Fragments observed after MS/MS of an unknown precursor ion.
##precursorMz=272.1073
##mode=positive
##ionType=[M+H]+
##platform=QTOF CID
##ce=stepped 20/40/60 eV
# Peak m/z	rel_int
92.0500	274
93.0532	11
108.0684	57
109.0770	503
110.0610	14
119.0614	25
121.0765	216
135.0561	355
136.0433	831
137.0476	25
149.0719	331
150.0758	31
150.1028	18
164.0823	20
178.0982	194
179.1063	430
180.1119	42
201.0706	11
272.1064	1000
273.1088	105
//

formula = C11H17N3O3S
smiles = C(C(=O)Nc1ccc(C)cn1)N(C)S(=O)(=O)CC
name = 2-(N-methylethanesulfonamido)-N-(5-methylpyridin-2-yl)acetamide
